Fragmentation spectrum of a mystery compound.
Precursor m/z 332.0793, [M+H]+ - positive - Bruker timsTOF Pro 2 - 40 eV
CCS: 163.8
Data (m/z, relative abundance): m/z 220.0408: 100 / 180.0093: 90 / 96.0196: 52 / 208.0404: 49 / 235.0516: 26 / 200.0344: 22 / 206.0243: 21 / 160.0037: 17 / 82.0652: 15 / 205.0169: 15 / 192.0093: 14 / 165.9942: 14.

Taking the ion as [M+H]+, the neutral mass is 332.0793 - 1.0073 = 331.0720 Da.
Formula: C12H12F3N5OS, +1.7 ppm, RDBE 8 (one of 73 candidates at 10 ppm).
Peak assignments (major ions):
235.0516 C9H10F3N2S+, loss of C3H3N3O
220.0408 C9H9F3NS+, loss of C3H4N4O
208.0404 C8H9F3NS+, loss of C4H4N4O
206.0243 C8H7F3NS+, loss of C4H6N4O
205.0169 C8H5N4OS+, loss of C4H8F3N
200.0344 C9H8F2NS+, loss of C3H5FN4O
180.0093 C6H5F3NS+, loss of C6H8N4O
96.0196 C3H2N3O+, loss of C9H11F3N2S
82.0652 C5H8N+, loss of C7H5F3N4OS
Cleaved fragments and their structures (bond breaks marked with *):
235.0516 *N1CCCC(c2nc(C(F)(F)F)cs2)C1
220.0408 *CCCC(C*)c1nc(C(F)(F)F)cs1
96.0196 *C(=O)c1c[nH]nn1
82.0652 *C1CCCN(*)C1
Structure: O=C(c1c[nH]nn1)N1CCCC(c2nc(C(F)(F)F)cs2)C1 (C12H12F3N5OS).
